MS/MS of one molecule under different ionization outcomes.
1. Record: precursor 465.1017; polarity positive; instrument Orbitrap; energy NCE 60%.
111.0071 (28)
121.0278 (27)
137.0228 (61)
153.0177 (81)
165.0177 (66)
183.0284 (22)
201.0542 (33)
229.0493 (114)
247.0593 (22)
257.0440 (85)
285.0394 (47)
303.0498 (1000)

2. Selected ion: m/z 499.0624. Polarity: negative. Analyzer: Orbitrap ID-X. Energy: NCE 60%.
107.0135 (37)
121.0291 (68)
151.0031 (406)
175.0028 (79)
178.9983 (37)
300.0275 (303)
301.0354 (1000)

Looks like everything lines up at 464.0944 from 465.1017 as [M+H]+, 464.0930 from 499.0624 as [M+Cl]- neutral.
Best-fit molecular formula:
C21H20O12
Interpreted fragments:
from the [M+Cl]- precursor, 301.0354 C15H9O7-; 300.0275 C15H8O7-; 175.0028 C9H3O4-; 151.0031 C7H3O4-; 107.0135 C6H3O2-
Compound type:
Phenylpropanoids and polyketides > Flavonoids
Biosynthetic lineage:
Shikimates and Phenylpropanoids; Flavonoids
Which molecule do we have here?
Quercimeritrin
Output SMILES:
O=c1c(O)c(-c2ccc(O)c(O)c2)oc2cc(OC3OC(CO)C(O)C(O)C3O)cc(O)c12
